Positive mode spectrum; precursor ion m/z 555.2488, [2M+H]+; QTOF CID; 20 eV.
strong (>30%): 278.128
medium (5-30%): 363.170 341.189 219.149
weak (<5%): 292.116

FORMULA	C17H15N3O
FRAGMENTS	278.128 C17H16N3O+
